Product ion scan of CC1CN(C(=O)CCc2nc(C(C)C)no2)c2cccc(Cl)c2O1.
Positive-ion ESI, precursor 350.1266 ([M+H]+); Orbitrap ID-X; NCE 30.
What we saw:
54.034 13 C3H4N+
55.018 13 C3H3O+
97.039 3 C4H5N2O+
100.039 4 C4H6NO2+
125.034 100 C5H5N2O2+
167.081 12 C8H11N2O2+
173.060 3 C11H9O2+
184.052 4 C9H11ClNO+
